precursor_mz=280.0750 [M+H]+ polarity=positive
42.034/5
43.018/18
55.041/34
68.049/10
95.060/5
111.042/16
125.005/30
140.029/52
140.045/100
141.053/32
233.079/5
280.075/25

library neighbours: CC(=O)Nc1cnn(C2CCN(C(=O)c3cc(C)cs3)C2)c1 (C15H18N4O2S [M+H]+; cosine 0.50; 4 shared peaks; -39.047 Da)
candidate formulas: C12H13N3O3S (-0.1 ppm), C8H17F3NO2PS (+2.7 ppm), C13H6FN7 (+3.1 ppm), C9H11F2N3O5 (+3.8 ppm); 21 CHNOPSFCl formulas within 5 ppm
formula: C12H13N3O3S
class: Azoles / Imidazoles
groups: nitro; thioether; benzene ring; imidazole
smiles: CSc1ccc(OCc2ncc([N+](=O)[O-])n2C)cc1
name: Fexinidazole
instrument: Orbitrap ID-X
collision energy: merged NCE 20/30/60
